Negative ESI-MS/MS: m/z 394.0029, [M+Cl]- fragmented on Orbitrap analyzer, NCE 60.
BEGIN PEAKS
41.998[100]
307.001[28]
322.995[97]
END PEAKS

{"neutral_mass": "359.0336", "formula": "C16H10ClF4NO2", "precursor_ion": "C16H10Cl2F4NO2-", "groups": "lactam, methoxy, benzene ring, trifluoromethyl, aryl chloride", "smiles": "COc1ccc(Cl)cc1C1(F)C(=O)Nc2cc(C(F)(F)F)ccc21", "name": "Flindokalner"}
